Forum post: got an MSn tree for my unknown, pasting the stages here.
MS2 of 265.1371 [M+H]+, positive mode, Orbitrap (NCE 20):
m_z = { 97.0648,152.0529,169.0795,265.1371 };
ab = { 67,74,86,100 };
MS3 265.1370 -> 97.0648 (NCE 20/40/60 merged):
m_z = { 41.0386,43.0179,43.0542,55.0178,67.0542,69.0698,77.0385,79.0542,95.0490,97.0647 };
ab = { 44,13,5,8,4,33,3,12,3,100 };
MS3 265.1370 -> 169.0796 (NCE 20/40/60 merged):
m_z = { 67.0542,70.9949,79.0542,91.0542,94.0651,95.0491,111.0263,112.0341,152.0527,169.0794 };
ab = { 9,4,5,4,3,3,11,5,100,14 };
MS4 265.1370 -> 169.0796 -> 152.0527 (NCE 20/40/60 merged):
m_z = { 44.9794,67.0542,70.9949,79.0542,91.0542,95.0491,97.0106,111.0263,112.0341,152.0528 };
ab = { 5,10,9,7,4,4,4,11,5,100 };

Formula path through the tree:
C14H21N2OS+ -(C8H12N2S)-> C6H9O+
C14H21N2OS+ -(C6H8O)-> C8H13N2S+ -(H3N)-> C8H10NS+
Suggest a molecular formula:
C14H20N2OS
Structure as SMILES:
CC1(C)CC1C(=O)NCc1nc2c(s1)CCCC2
